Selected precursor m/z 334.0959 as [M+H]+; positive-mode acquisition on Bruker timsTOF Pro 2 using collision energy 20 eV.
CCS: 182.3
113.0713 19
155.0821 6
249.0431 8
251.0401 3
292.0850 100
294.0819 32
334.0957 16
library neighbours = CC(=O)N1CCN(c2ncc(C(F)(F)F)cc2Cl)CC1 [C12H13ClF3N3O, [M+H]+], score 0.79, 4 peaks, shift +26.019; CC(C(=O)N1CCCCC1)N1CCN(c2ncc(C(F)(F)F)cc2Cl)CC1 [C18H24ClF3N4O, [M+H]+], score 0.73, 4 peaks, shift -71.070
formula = C16H16ClN3O3
fragments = 292.0850 C14H15ClN3O2+; 249.0431 C12H10ClN2O2+; 113.0713 C5H9N2O+
smiles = CC(=O)N1CCN(C(=O)c2cc(-c3cccc(Cl)c3)on2)CC1
